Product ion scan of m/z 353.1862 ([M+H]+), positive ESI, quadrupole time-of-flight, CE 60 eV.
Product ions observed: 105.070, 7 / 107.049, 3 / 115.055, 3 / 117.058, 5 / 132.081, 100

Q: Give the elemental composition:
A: C21H24N2O3
Q: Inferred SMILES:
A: CC(=O)N1CCc2ccccc2C1CC(=O)N(C)Cc1cccc(O)c1
Q: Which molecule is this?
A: 2-(2-acetyl-1,2,3,4-tetrahydroisoquinolin-1-yl)-N-[(3-hydroxyphenyl)methyl]-N-methylacetamide
